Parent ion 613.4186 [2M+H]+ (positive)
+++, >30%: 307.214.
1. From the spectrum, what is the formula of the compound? C16H26N4O2
2. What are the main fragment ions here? 307.214 C16H27N4O2+
3. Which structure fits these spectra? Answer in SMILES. CC(C(=O)NC1CCN(C(=O)c2cn[nH]c2)CC1)C(C)(C)C
4. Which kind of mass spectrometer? Bruker timsTOF Pro 2
5. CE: 20 eV
6. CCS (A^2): 250.3
